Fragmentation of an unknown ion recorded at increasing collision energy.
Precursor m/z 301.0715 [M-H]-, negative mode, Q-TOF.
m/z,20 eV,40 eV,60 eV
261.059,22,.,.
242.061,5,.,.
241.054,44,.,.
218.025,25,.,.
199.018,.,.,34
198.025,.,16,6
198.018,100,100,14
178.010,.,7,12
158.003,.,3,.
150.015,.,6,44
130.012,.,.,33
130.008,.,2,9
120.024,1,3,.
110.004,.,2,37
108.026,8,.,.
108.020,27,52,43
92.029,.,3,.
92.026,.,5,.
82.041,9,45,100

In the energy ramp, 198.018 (C9H3F3NO-) starts as the base peak and 82.041 (C3H4N3-) ends as it.
fragments	261.059 C12H7F2N4O-; 241.054 C12H6FN4O-; 218.025 C9H4F4NO-; 198.018 C9H3F3NO-; 178.010 C9H2F2NO-; 150.015 C8H2F2N-; 108.020 C4H2N3O-; 82.041 C3H4N3-
formula	C12H10F4N4O
smiles	O=C(Nc1cc[nH]n1)NC(c1ccc(F)cc1)C(F)(F)F
